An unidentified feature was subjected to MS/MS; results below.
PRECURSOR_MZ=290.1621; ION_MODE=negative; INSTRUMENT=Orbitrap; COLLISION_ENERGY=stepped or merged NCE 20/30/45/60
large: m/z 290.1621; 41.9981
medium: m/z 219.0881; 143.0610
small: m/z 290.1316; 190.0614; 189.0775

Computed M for [M-H]-: 290.1621 + 1.0073 = 291.1694
Within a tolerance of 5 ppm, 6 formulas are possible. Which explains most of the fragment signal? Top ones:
C14H21N5O2 -0.5 ppm, 100%
C14H29NOS2 +1.1 ppm, 87%
C13H25NO6 +4.1 ppm, 53%
C11H22FN5O3 -4.4 ppm, 53%
Peak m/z 190.0614 is consistent with C9H8N3O2-, a subformula of C14H21N5O2 but not of C14H29NOS2.
Scoring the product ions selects C14H21N5O2 (mass error -0.5 ppm, RDBE 7).
Explained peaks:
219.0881 C10H11N4O2-, loss of C4H9N
41.9981 CNO-, loss of C13H20N4O; cyanate
The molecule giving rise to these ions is CN(C)C(=O)c1cc(NC(=O)N2CC(N(C)C)C2)ccn1 (C14H21N5O2).
